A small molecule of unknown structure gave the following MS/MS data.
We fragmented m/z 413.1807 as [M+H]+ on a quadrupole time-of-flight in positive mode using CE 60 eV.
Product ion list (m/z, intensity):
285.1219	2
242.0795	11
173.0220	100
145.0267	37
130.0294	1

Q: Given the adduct [M+H]+, what is the neutral mass? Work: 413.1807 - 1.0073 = 412.1734 Da.
Candidates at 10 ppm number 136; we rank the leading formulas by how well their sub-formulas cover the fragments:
C16H24F4N4O4 +0.1 ppm, 100%
C15H25N8O4P -0.5 ppm, 100%
C19H23F3N4O3 +2.9 ppm, 100%
C21H24N4O5 -3.0 ppm, 100%
C21H24N4O5 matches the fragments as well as C19H23F3N4O3; still, the formula is C19H23F3N4O3 (+2.9 ppm, RDBE 9).
Assigned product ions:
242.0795 C12H11F3NO+, loss of C7H13N3O2
173.0220 C8H4F3O+, loss of C11H20N4O2
145.0267 C7H4F3+, loss of C12H20N4O3
Formula C19H23F3N4O3 - structure CC(C(=O)NC(=O)NC1CC1)N1CCN(C(=O)c2ccccc2C(F)(F)F)CC1.
